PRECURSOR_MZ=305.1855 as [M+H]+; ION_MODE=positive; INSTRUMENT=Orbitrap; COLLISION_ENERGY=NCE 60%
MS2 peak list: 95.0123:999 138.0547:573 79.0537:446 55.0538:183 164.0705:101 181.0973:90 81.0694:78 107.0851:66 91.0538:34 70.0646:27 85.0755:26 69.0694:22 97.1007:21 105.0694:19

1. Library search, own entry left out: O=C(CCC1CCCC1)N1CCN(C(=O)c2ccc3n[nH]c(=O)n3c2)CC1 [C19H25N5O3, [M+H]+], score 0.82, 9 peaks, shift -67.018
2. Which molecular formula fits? C17H24N2O3
3. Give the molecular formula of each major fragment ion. 164.0705 C9H10NO2+, 138.0547 C7H8NO2+, 95.0123 C5H3O2+, 79.0537 C6H7+, 55.0538 C4H7+
4. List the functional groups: amide, piperazine, furan
5. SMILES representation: O=C(CCC1CCCC1)N1CCN(C(=O)c2ccco2)CC1
